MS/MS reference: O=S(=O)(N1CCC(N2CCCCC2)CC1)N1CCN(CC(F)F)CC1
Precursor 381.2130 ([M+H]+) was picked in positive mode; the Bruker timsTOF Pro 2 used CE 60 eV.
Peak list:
s [above 30% of base peak]	149.089 [C6H11F2N2+]; 147.073 [C6H9F2N2+]; 106.046 [C4H6F2N+]
m [5-30%]	120.062 [C5H8F2N+]; 84.081 [C5H10N+]; 98.084 [C5H10N2+]; 213.051; 129.083 [C6H10FN2+]; 122.078 [C5H10F2N+]; 231.117 [C10H19N2O2S+]; 167.154 [C10H19N2+]; 148.043 [C5H10NO2S+]; 127.067 [C6H8FN2+]; 86.097 [C5H12N+]; 82.065 [C5H8N+]
w [below 5%]	96.068 [C5H8N2+]; 108.062 [C4H8F2N+]; 98.096 [C6H12N+]; 124.112 [C8H14N+]; 97.076 [C5H9N2+]
CCS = 186.6
